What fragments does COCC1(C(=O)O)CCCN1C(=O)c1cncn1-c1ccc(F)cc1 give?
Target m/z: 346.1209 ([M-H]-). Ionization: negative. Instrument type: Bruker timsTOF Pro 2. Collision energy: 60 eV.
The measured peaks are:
65.013 / 5 (C3HN2-), 67.029 / 10 (C3H3N2-), 80.050 / 5 (C5H6N-), 90.034 / 4, 94.017 / 6, 95.030 / 5 (C6H4F-), 105.045 / 8, 110.040 / 100, 119.061 / 3, 134.041 / 14, 135.036 / 3, 139.031 / 8, 148.056 / 2, 159.037 / 24 (C9H4FN2-), 161.051 / 12 (C9H6FN2-), 167.026 / 17, 174.071 / 18, 176.083 / 46 (C9H10N3O-), 187.030 / 8, 204.058 / 2 (C10H7FN3O-)
Collision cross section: 188.9
